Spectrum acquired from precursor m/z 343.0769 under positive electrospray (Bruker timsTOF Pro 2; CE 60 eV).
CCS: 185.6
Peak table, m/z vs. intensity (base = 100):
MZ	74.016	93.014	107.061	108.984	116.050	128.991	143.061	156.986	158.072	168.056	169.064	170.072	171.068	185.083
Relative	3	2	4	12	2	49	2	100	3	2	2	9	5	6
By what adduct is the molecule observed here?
[M+H]+
Mass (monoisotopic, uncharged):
342.0684
Report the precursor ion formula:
C17H13ClFN4O+
Label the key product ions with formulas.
156.986 C7H3ClFO+; 128.991 C6H3ClF+; 108.984 C6H2Cl+
Can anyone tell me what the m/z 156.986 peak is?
C7H3ClFO+
How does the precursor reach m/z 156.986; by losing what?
C10H10N4
Formula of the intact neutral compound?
C17H12ClFN4O
Total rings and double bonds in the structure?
13
Functional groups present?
amide, aniline nitrogen, benzene ring, pyrimidine, aryl fluoride, aryl chloride
Predicted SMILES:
O=C(Nc1ccc(Nc2ncccn2)cc1)c1c(F)cccc1Cl
